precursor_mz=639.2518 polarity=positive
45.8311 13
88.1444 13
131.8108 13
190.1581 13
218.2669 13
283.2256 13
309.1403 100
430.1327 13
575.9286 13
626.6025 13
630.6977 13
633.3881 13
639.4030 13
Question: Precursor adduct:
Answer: [2M+Na]+
Question: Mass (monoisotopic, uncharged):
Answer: 308.1307
Question: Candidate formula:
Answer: C14H20N4O2S
Question: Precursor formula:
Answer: C28H40N8NaO4S2+
Question: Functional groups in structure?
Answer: sulfonamide, benzene ring
Question: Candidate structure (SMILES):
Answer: CCc1n[nH]c(NS(=O)(=O)c2ccc(C(C)(C)C)cc2)n1
Question: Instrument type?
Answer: Bruker timsTOF Pro 2
Question: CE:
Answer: 60 eV
Question: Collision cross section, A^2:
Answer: 261.2
